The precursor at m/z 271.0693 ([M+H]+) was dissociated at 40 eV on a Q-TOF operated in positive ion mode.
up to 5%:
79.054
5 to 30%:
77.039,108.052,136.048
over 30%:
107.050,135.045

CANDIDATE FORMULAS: C12H9F3N2O2 (+1.5 ppm), C9H10F4N2O3 (-2.7 ppm), C11H20Cl2OS (+3.1 ppm), C10H20ClO2PS (+3.7 ppm), C9H11ClN6O2 (-4.4 ppm); 32 CHNOPSFCl formulas within 10 ppm
FORMULA: C12H9F3N2O2
GROUPS: carboxylic acid, benzene ring, pyrazole, trifluoromethyl
NAME: 4-{[3-(trifluoromethyl)-1H-pyrazol-1-yl]methyl}benzoic acid
SMILES: c1cc(C(F)(F)F)nn1Cc1ccc(C(=O)O)cc1
